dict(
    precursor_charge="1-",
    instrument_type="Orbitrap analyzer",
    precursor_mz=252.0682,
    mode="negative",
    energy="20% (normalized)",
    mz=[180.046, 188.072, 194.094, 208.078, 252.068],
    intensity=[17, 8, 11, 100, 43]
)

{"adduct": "[M-H]-", "neutral_mass": "253.0750", "candidate_formulas": "C12H12FNO4 (+1.7 ppm), C9H17Cl2N3O (+2.4 ppm), C6H16N5O2PS (-3.0 ppm), C8H17ClN3O2P (+3.1 ppm), C7H16ClN5OS (-3.7 ppm); 9 CHNOPSFCl formulas within 5 ppm", "formula": "C12H12FNO4", "neutral_losses": "CO2 (carbon dioxide) to 208.078", "smiles": "O=C(O)c1ccc(F)c(NC(=O)C2CCCO2)c1", "name": "4-fluoro-3-[(2S)-oxolane-2-amido]benzoic acid"}
